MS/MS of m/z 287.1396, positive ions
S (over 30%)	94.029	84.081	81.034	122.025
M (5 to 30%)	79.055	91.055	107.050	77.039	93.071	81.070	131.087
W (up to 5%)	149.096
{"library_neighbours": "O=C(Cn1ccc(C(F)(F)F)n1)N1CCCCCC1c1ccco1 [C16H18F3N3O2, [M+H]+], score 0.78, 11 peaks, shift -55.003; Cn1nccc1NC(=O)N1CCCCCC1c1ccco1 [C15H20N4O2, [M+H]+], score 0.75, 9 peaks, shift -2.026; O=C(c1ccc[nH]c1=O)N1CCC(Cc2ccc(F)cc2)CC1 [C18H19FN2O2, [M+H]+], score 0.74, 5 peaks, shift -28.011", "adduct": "[M+H]+", "formula": "C16H18N2O3", "fragments": "94.029 C5H4NO+; 84.081 C5H10N+; 81.034 C5H5O+", "name": "2-[2-(furan-2-yl)azepane-1-carbonyl]pyridin-3-ol", "smiles": "O=C(c1ncccc1O)N1CCCCCC1c1ccco1", "instrument": "Bruker timsTOF Pro 2", "collision_energy": "40 eV", "ccs": "161.1"}
